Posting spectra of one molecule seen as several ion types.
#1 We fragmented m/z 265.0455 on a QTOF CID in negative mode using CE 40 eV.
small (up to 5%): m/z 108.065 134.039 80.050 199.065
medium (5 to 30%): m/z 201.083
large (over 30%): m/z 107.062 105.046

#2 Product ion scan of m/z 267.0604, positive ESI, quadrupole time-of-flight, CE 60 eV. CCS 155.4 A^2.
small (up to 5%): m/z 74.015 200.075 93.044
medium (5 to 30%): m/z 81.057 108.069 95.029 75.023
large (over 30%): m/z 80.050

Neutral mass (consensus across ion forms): 266.0528 from 265.0455 as [M-H]-; 266.0531 from 267.0604 as [M+H]+
Formula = C12H11FN2O2S
Fragments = from the [M+H]+ precursor, 108.069 C6H8N2+, 95.029 C6H4F+, 80.050 C5H6N+, 75.023 C6H3+
Smiles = Cc1ccc(NS(=O)(=O)c2ccc(F)cc2)cn1
Name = 4-fluoro-N-(6-methylpyridin-3-yl)benzene-1-sulfonamide
